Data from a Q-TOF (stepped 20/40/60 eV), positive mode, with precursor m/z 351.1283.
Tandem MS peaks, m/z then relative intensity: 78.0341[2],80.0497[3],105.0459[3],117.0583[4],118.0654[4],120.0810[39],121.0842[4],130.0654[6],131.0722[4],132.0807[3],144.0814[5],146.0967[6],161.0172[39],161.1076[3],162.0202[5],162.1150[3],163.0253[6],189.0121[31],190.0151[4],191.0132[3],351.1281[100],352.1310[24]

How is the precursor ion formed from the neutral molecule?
[M+H]+
Neutral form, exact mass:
350.1201
Write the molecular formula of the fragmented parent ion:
C19H19N4OS+
Main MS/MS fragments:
189.0121 C9H5N2OS+, 161.0172 C8H5N2S+, 120.0810 C8H10N+
Give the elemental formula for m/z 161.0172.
C8H5N2S+
What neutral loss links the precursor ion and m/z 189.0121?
C10H14N2
Which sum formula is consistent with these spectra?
C19H18N4OS
Rings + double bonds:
13
Functional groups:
amide; pyridine; piperidine; thiazole
Which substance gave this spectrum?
4-{1-[2-(pyridin-2-yl)-1,3-thiazole-5-carbonyl]piperidin-4-yl}pyridine
Please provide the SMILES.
O=C(c1cnc(-c2ccccn2)s1)N1CCC(c2ccncc2)CC1
